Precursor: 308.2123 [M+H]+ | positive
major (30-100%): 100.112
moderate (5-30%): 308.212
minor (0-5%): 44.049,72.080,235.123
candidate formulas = C20H25N3 (+0.6 ppm), C10H23F2N9 (+1.9 ppm), C12H29N5O2S (+2.7 ppm), C17H26FN3O (-3.1 ppm)
formula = C20H25N3
name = RL4C6UA9R2
smiles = CCN(CC)CCn1c(Cc2ccccc2)nc2ccccc21
instrument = Orbitrap ID-X
collision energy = NCE 30
